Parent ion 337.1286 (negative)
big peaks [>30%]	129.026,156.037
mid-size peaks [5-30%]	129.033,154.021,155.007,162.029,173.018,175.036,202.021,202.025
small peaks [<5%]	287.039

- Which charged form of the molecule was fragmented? [M-H]-
- Candidate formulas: C16H17F3N4O (+1.3 ppm), C13H18N6O5 (+5.9 ppm), C11H23F4N2O3P (-7.0 ppm), C15H25Cl2FN2O (+9.1 ppm); 60 CHNOPSFCl formulas within 10 ppm
- Which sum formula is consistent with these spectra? C16H17F3N4O
- What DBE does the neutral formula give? 9
- Tentative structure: Cc1cc(C)c(NC(=O)CNc2nccc(C(F)(F)F)n2)c(C)c1
- Name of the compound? 2-{[4-(trifluoromethyl)pyrimidin-2-yl]amino}-N-(2,4,6-trimethylphenyl)acetamide
- Instrument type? Bruker timsTOF Pro 2
- Energy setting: 40 eV
- CCS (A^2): 188.3
